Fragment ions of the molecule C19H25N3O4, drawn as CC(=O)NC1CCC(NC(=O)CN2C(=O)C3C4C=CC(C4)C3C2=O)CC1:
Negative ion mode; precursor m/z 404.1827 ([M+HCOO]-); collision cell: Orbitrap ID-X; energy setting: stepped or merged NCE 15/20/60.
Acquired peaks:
|m/z (Th)|Abund|label|
|---:|---:|---:|
|44.9977|100||
|61.9878|12||
|358.1770|8|C19H24N3O4-|
|404.1822|9||
